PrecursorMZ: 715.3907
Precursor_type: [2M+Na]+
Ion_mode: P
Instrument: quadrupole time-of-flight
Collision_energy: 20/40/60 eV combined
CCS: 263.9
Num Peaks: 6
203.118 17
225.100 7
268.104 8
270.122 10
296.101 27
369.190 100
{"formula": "C18H26N4O3", "smiles": "CC(C)(C)NC(=O)NC(=O)CN1CCN(C(=O)c2ccccc2)CC1"}
